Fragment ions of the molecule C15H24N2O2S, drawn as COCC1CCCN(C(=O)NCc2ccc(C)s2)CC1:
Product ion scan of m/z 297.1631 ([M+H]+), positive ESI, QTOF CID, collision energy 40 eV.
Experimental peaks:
productMz = [67.055,70.066,77.040,78.047,88.040,93.070,95.086,96.081,98.060,102.055,110.097,111.027,112.112,128.071,138.092,170.118]
relInt = [6,9,6,3,4,6,31,9,4,47,25,100,12,6,33,26]
ann = ["C5H7+","C4H8N+","C6H5+","C6H6+","","C7H9+","C7H11+","C6H10N+","C5H8NO+","","C7H12N+","C6H7S+","C7H14N+","C6H10NO2+","C8H12NO+","C9H16NO2+"]
